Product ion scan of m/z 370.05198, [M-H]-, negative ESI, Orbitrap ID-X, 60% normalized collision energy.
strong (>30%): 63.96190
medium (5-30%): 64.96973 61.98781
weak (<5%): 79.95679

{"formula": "C16H18ClNO5S", "rdbe": "8", "smiles": "O=S1(=O)CCC(C(=O)O)C12CN(C(=O)CCc1ccccc1Cl)C2"}
